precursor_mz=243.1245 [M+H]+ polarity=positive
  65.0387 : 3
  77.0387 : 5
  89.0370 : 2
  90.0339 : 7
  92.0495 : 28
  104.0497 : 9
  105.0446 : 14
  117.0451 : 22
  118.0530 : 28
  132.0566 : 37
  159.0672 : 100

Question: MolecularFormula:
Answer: C13H14N4O
Question: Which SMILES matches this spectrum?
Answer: CCC(C)c1nc(-c2n[nH]c3ccccc23)no1
Question: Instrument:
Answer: Bruker timsTOF Pro 2
Question: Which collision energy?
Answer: 40 eV
Question: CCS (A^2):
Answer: 155.2
